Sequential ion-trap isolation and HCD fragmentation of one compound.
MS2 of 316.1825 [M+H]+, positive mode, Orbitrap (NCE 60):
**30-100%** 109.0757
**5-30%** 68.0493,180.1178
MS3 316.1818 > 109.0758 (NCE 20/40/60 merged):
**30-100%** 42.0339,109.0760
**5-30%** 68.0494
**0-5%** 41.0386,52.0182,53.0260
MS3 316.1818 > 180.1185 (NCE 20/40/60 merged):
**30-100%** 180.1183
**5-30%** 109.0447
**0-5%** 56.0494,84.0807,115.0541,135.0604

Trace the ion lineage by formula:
C18H23FN3O+ -(C12H14FNO)-> C6H9N2+
C18H23FN3O+ -(C7H8N2O)-> C11H15FN+
State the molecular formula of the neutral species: C18H22FN3O
Structure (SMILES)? [nH]1nc(C)c(CC(=O)N2CCC(c3ccccc3F)CC2)c1C
What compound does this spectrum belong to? 2-(3,5-dimethyl-1H-pyrazol-4-yl)-1-[4-(2-fluorophenyl)piperidin-1-yl]ethan-1-one
